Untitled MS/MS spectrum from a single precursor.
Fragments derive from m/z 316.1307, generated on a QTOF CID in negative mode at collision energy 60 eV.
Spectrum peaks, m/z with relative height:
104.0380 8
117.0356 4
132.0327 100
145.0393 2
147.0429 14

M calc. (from [M-H]-): 316.1307 + 1.0073 = 317.1380 Da
Accurate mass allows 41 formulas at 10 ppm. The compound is C16H19N3O4 (+1.3 ppm, 9 rings plus double bonds).
Taking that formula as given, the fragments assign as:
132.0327 C7H4N2O-, loss of C9H14NO3
104.0380 C6H4N2-, loss of C10H14NO4
Explained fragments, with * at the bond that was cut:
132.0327 *c1cn(*)nc1-c1ccco1
The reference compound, Cn1cc(C(=O)NC2CCC(C(=O)O)CC2)c(-c2ccco2)n1, has the formula C16H19N3O4.
